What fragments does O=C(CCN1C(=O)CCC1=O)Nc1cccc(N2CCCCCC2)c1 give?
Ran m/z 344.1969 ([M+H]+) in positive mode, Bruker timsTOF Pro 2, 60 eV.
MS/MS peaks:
84.045 596 C4H6NO+
92.050 278 C6H6N+
93.057 312 C6H7N+
100.040 268 C4H6NO2+
108.069 322 C6H8N2+
109.076 340
112.040 410 C5H6NO2+
121.077 999 C7H9N2+
126.056 463 C6H8NO2+
133.077 347 C8H9N2+
154.051 213 C7H8NO3+
191.154 410 C12H19N2+
